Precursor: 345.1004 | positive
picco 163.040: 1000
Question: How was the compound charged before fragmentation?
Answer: [M+H]+
Question: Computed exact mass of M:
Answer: 344.0928
Question: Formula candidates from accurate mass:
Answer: C18H17ClN2O3 (+1.0 ppm), C8H17F5N4O3S (-3.0 ppm), C16H16N4O3S (-3.5 ppm); 90 CHNOPSFCl formulas within 10 ppm
Question: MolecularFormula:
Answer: C18H17ClN2O3
Question: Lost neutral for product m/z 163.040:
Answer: C9H11ClN2
Question: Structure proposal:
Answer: CN1CCN(C(=O)c2cccc3c2OCCO3)c2cc(Cl)ccc21
Question: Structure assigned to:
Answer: 6-chloro-4-(2,3-dihydro-1,4-benzodioxine-5-carbonyl)-1-methyl-1,2,3,4-tetrahydroquinoxaline
Question: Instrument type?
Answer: Bruker timsTOF Pro 2
Question: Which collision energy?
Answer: 20 eV
Question: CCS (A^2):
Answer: 249.4
